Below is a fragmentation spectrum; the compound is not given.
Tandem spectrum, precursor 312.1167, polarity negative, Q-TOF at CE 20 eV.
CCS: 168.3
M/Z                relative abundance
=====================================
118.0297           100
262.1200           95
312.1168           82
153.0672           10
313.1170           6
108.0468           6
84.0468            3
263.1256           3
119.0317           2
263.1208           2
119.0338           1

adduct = [M-H]-
neutral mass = 313.1238
precursor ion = C14H16F2N3O3-
fragments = 262.1200 C13H16N3O3-; 153.0672 C7H9N2O2-; 118.0297 C7H4NO-
formula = C14H17F2N3O3
rdbe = 7
groups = amide, lactam, tertiary amine, benzene ring, piperazine
smiles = FC(F)Oc1ccc(NC(=O)C(C)N2CCNC(=O)C2)cc1
name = N-[4-(difluoromethoxy)phenyl]-2-(3-oxopiperazin-1-yl)propanamide
